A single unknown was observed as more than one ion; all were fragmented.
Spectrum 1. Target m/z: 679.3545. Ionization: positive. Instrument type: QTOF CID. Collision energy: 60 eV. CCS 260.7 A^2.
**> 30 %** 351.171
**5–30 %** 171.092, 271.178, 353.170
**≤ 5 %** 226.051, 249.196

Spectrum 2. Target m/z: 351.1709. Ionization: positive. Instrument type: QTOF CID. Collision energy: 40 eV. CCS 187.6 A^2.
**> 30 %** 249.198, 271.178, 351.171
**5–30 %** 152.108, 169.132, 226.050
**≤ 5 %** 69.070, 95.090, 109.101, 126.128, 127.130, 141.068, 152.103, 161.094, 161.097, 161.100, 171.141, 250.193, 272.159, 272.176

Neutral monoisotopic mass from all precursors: 328.1826 from 679.3545 as [2M+Na]+, 328.1817 from 351.1709 as [M+Na]+.
Formula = C16H28N2O3S
Fragments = from the [M+Na]+ precursor, 271.178 C15H24N2NaO+, 249.198 C15H25N2O+, 152.108 C9H14NO+
Smiles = CS(=O)(=O)C1CCCC(NC(=O)N2CC3CCCCC3C2)C1
